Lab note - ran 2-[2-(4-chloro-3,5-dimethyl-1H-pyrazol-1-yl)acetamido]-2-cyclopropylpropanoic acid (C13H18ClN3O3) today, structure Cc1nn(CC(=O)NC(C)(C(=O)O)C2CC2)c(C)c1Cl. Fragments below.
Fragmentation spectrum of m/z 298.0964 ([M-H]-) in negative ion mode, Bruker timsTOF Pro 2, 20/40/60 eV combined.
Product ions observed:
strong (>30%): 128.072 [C6H10NO2-] 298.096 [C13H17ClN3O3-]
medium (5-30%): 129.023 [C5H6ClN2-] 143.038 [C6H8ClN2-] 254.106 [C12H17ClN3O-]
weak (<5%): 169.017 [C7H6ClN2O-] 186.044 [C7H9ClN3O-]
